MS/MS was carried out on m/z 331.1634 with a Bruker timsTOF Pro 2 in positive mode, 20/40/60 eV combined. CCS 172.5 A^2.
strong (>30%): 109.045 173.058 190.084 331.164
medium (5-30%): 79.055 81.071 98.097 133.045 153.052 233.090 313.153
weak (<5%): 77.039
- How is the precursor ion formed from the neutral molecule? [M+H]+
- Which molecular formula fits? C16H21F3N2O2
- Connectivity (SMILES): O=C(NC1CCC(O)CC1)NC(Cc1ccccc1)C(F)(F)F
- What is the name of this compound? 3-(4-hydroxycyclohexyl)-1-(1,1,1-trifluoro-3-phenylpropan-2-yl)urea
